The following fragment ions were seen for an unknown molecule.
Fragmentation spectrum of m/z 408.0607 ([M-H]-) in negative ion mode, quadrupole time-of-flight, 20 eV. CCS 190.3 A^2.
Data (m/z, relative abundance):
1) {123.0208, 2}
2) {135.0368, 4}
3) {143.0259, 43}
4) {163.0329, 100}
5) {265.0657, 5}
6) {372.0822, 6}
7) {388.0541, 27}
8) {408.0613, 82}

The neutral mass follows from [M-H]- as 408.0607 + 1.0073 = 409.0680 Da.
Mass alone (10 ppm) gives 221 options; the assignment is C15H18ClF2N3O4S, error +1.3 ppm, RDBE 7.
Formulas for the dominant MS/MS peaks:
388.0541 C15H16ClFN3O4S-, loss of hydrogen fluoride (FH)
372.0822 C15H16F2N3O4S-, loss of hydrogen chloride (ClH)
265.0657 C12H13N2O3S-, loss of C3H4ClF2NO
143.0259 C5H4FN2O2-, loss of C10H13ClFNO2S
Substructure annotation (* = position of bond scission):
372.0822 *c1ccc(S(=O)(=O)N2CCCC2)cc1C(=O)NCC(=O)NCC(F)F
265.0657 *CNC(=O)c1cc(S(=O)(=O)N2CCCC2)ccc1*
Pretty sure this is C1CCCN1S(=O)(=O)c1ccc(Cl)c(C(=O)NCC(=O)NCC(F)F)c1 - formula checks out as C15H18ClF2N3O4S.
